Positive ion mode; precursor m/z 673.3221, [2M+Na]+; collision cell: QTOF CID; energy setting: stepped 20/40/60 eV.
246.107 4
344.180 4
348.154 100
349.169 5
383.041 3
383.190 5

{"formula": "C16H19N7O", "fragments": "348.154 C16H19N7NaO+", "smiles": "CN(Cc1ncccn1)C(=O)c1cc(C(C)(C)C)n2ncnc2n1", "name": "7-tert-butyl-N-methyl-N-[(pyrimidin-2-yl)methyl]-[1,2,4]triazolo[1,5-a]pyrimidine-5-carboxamide"}
